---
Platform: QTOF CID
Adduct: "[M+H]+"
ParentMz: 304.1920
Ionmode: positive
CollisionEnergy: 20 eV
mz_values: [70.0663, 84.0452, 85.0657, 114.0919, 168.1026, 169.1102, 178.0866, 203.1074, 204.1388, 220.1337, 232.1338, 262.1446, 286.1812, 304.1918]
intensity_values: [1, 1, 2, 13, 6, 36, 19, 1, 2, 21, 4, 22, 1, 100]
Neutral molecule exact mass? 303.1834
Deduce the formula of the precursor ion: C18H26NO3+
Formula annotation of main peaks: 262.1446 C15H20NO3+; 220.1337 C13H18NO2+; 169.1102 C9H15NO2+
Formula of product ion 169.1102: C9H15NO2+
Parent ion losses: C3H6 (propene) to 262.1446
Formula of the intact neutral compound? C18H25NO3
Sum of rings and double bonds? 7
Detected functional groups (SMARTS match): lactam; benzene ring
Identify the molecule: 1-(oxan-4-yl)-3-[4-(propan-2-yl)phenoxy]pyrrolidin-2-one
Molecular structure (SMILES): CC(C)c1ccc(OC2CCN(C3CCOCC3)C2=O)cc1
